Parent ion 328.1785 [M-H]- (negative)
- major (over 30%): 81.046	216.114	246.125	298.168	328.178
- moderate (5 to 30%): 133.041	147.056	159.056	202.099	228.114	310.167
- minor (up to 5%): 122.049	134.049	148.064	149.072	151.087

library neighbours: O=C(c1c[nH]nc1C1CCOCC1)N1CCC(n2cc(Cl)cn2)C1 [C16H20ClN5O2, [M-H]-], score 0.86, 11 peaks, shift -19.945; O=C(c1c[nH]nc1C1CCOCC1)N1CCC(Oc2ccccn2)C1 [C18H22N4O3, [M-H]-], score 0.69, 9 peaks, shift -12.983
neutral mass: 329.1852
candidate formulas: C12H26F3N5S (-1.0 ppm), C17H23N5O2 (+1.8 ppm), C10H28N5O5P (+9.0 ppm); 26 CHNOPSFCl formulas within 10 ppm
formula: C17H23N5O2
fragments: 310.167 C17H20N5O-, 298.168 C16H20N5O-, 246.125 C13H16N3O2-, 216.114 C12H14N3O-, 202.099 C11H12N3O-, 147.056 C8H7N2O-, 133.041 C7H5N2O-, 81.046 C4H5N2-
groups: amide; pyrrolidine; pyrazole
smiles: Cc1cnn(C2CCN(C(=O)c3c[nH]nc3C3CCOCC3)C2)c1
instrument: Bruker timsTOF Pro 2
collision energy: 40 eV
ccs: 183.7
